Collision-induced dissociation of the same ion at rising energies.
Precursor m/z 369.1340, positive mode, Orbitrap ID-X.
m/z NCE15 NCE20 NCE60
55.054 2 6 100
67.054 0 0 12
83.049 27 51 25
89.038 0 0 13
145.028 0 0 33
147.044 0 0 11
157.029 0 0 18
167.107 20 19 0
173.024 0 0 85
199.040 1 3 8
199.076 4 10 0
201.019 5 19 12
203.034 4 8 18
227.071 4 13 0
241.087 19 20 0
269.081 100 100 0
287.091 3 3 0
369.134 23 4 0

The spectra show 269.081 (C16H13O4+) as the strongest signal at low energy, with 55.054 (C4H7+) taking its place at high energy.
1. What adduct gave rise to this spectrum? [M+H-H2O]+
2. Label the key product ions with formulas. 269.081 C16H13O4+; 241.087 C15H13O3+; 227.071 C14H11O3+; 203.034 C11H7O4+; 201.019 C11H5O4+; 173.024 C10H5O3+; 167.107 C10H15O2+; 157.029 C10H5O2+
3. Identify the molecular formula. C21H22O7
4. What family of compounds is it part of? Coumarins and derivatives / Furanocoumarins
5. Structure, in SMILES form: CC(C)(O)C(COc1c2occc2cc2ccc(=O)oc12)OC(=O)C(C)=CC
6. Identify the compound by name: Tomasin
